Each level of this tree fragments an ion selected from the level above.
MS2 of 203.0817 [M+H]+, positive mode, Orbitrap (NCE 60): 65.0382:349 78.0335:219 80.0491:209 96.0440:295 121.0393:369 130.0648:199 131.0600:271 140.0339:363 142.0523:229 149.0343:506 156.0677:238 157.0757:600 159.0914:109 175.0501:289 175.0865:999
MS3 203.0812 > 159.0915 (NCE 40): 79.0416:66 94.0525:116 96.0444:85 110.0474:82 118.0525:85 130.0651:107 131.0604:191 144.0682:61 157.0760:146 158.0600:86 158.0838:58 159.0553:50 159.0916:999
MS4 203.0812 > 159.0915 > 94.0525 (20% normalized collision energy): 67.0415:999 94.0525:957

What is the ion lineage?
C11H11N2O2+ -(CO2)-> C10H11N2+
{"formula": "C11H10N2O2", "smiles": "O=C(O)c1ccc2nc(C3CC3)cn2c1"}
